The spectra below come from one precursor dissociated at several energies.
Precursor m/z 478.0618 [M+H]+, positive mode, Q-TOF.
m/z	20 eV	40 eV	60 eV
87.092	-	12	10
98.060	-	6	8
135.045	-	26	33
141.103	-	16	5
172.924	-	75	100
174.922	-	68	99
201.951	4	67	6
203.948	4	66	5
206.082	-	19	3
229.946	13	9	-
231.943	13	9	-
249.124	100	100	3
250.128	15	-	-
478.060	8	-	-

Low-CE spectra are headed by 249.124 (C13H17N2O3+); high-CE spectra are headed by 172.924 (C5H2BrO2+).
Q: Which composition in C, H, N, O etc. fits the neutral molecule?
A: C20H20BrN3O6
Q: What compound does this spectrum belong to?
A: 5-bromo-N-{2-[4-(2,3-dihydro-1,4-benzodioxine-2-carbonyl)piperazin-1-yl]-2-oxoethyl}furan-2-carboxamide
Q: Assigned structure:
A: O=C(NCC(=O)N1CCN(C(=O)C2COc3ccccc3O2)CC1)c1ccc(Br)o1
